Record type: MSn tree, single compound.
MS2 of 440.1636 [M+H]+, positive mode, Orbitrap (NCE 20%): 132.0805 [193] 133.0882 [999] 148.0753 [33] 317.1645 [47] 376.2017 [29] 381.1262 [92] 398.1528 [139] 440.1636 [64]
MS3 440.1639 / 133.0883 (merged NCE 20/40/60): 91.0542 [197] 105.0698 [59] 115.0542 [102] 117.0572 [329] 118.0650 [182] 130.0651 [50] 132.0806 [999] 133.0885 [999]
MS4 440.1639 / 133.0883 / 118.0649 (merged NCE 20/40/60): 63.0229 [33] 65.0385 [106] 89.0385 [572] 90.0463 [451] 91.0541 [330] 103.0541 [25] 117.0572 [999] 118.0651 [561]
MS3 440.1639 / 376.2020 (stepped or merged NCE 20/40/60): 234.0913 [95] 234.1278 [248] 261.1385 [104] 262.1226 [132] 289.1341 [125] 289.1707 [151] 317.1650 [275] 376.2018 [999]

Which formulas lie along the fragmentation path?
C23H26N3O4S+, minus C14H15N2O4S gives C9H11N+, minus CH3 gives C8H8N+
FORMULA: C23H25N3O4S
NAME: N-{3-ETHYL-4-[4-METHYL-3-(1,2,3,4-TETRAHYDROQUINOLINE-1-SULFONYL)PHENYL]-1,2-OXAZOL-5-YL}ACETAMIDE
SMILES: CCc1noc(NC(C)=O)c1-c1ccc(C)c(S(=O)(=O)N2CCCc3ccccc32)c1
